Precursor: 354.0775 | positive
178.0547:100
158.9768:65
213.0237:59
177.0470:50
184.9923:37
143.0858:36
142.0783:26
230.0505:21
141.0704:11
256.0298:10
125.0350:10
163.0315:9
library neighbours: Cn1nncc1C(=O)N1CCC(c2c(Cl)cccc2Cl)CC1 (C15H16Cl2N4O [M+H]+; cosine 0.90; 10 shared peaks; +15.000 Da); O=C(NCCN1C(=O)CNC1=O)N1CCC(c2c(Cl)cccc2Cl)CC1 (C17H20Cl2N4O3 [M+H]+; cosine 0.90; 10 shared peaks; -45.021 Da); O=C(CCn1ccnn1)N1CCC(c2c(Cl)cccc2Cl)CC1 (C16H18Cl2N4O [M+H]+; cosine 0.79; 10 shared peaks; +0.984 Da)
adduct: [M+H]+
formula: C16H17Cl2N3O2
fragments: 213.0237 C11H11Cl2+, 184.9923 C9H7Cl2+, 178.0547 C11H11Cl+, 177.0470 C11H10Cl+, 158.9768 C7H5Cl2+
groups: amide; benzene ring; piperidine; aryl chloride
smiles: Cc1nnc(CC(=O)N2CCC(c3c(Cl)cccc3Cl)CC2)o1
instrument: Bruker timsTOF Pro 2
collision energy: 40 eV
ccs: 183.2
